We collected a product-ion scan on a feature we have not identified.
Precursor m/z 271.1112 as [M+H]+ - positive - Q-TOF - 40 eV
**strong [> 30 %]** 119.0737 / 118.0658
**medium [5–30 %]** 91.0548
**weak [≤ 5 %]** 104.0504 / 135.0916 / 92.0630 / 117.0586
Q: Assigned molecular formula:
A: C12H18N2O3S
Q: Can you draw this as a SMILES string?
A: CCC(=O)NC(C)c1ccccc1NS(C)(=O)=O
